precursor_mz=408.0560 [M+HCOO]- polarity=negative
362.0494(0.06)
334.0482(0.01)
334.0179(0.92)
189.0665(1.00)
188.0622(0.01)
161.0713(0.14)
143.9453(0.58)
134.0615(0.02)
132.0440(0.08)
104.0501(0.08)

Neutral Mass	363.0582
Formula	C16H18BrN3O2
Smiles	CCn1cc(Br)cc1C(=O)NCc1cccc(C(=O)NC)c1
Instrument	Bruker timsTOF Pro 2
Collision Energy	40 eV
Ccs	188.7
